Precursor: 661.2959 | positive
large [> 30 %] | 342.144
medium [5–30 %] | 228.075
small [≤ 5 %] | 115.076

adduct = [2M+Na]+
formula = C16H21N3O4
fragments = 228.075 C10H11N3NaO2+
smiles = COC1(c2noc(-c3ncccc3OC(C)C)n2)CCOCC1
instrument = Bruker timsTOF Pro 2
collision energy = stepped 20/40/60 eV
ccs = 253.7
